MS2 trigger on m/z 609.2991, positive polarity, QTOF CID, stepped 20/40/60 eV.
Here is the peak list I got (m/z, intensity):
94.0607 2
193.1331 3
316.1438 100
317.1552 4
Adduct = [2M+Na]+
Neutral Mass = 293.1540
Formula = C15H20FN3O2
Smiles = CC(=O)N1CCCN(C(C(N)=O)c2ccc(F)cc2)CC1
